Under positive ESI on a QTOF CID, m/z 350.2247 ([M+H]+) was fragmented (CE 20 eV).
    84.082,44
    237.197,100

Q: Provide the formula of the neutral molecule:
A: C19H28FN3O2
Q: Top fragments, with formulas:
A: 84.082 C5H10N+
Q: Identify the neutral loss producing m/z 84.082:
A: C14H19FN2O2
Q: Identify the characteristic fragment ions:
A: 84.082 = tetrahydropyridinium (piperidine type)
Q: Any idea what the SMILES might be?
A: CC1CCCC(CNC(=O)N2CCC(Oc3ncccc3F)CC2)C1
